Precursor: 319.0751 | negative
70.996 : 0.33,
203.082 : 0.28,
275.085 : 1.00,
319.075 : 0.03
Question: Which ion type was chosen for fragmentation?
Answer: [M-H]-
Question: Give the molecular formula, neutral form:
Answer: C15H16N2O4S
Question: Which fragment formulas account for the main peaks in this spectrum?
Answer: 275.085 C14H15N2O2S-
Question: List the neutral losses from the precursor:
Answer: CO2 (carbon dioxide) to 275.085
Question: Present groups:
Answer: carboxylic acid, amide, methoxy, benzene ring, thiazole
Question: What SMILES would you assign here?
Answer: O=C(O)c1sc(CNC(=O)c2ccc(C)c(OC)c2)nc1C
Question: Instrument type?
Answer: Orbitrap ID-X
Question: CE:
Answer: NCE 15
